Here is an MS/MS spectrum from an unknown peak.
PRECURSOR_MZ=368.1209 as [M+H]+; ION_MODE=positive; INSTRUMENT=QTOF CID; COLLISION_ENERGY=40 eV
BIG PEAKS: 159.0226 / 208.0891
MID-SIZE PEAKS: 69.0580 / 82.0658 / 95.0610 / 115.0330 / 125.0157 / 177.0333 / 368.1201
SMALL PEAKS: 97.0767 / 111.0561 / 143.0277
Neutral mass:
367.1121
What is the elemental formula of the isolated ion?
C17H23ClN3O2S+
Propose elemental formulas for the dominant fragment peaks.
208.0891 C12H15ClN+, 125.0157 C7H6Cl+, 115.0330 C4H7N2S+, 95.0610 C5H7N2+, 82.0658 C5H8N+
Give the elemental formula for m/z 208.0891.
C12H15ClN+
What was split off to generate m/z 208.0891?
C5H8N2O2S
Signature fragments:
125.0157 = chlorobenzyl
Molecular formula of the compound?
C17H22ClN3O2S
Total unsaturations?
8
Anyone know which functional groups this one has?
sulfonamide, benzene ring, piperidine, imidazole, aryl chloride
Which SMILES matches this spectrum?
Cc1nc(S(=O)(=O)N2CCC(Cc3ccc(Cl)cc3)CC2)cn1C
